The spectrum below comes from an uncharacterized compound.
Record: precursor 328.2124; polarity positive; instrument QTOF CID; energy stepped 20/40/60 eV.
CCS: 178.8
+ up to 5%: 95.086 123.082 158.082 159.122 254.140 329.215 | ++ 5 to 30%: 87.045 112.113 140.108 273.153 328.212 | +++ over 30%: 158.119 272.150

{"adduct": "[M+H]+", "formula": "C17H29NO5", "smiles": "CC1CCC(C(=O)OC(C)(C)C)C(C)N1C(=O)C1COCCO1"}
